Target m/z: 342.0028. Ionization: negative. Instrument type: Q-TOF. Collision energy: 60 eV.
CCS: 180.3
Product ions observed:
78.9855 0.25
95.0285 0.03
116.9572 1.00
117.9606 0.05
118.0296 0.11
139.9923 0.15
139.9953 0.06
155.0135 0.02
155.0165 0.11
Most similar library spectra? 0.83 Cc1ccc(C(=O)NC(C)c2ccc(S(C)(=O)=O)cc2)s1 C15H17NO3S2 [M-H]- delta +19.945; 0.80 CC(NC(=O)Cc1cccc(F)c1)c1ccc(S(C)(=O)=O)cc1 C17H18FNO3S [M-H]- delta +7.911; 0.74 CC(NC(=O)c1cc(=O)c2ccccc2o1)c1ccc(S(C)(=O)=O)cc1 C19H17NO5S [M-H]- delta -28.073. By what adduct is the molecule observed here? [M-H]-. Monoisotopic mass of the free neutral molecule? 343.0104. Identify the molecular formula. C14H14ClNO3S2. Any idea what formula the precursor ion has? C14H13ClNO3S2-. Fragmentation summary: 155.0165 C7H7O2S-, 116.9572 C4H2ClS-, 78.9855 CH3O2S-. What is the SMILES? CC(NC(=O)c1sccc1Cl)c1ccc(S(C)(=O)=O)cc1.
